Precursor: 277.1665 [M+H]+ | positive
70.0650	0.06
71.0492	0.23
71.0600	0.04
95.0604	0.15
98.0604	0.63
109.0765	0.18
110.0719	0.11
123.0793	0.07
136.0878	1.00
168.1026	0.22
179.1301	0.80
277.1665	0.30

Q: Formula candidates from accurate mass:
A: C14H20N4O2 (+2.2 ppm), C14H28OS2 (+3.9 ppm), C13H24O6 (+7.0 ppm); 8 CHNOPSFCl formulas within 10 ppm
Q: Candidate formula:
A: C14H20N4O2
Q: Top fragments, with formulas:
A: 179.1301 C9H15N4+; 168.1026 C9H14NO2+; 136.0878 C7H10N3+; 98.0604 C5H8NO+; 71.0492 C4H7O+
Q: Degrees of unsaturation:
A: 7
Q: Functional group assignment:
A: amide, piperazine, pyrimidine
Q: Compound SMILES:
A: Cc1nccc(N2CCN(C(=O)C3CCCO3)CC2)n1
Q: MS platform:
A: Bruker timsTOF Pro 2
Q: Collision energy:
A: 40 eV
Q: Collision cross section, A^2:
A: 167.8
